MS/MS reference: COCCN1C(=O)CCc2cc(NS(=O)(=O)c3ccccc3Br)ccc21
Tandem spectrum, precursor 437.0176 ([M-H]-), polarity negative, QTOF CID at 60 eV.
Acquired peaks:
78.919(100.0) Br-
160.063(43.9)
205.077(34.0)
269.040(26.6)
218.912(20.0) C6H4BrO2S-
142.880(17.4)
297.031(12.3)
159.056(12.0) C9H7N2O-
297.037(8.7)
219.114(6.3) C12H15N2O2-
233.072(5.0)
Collision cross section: 193.9
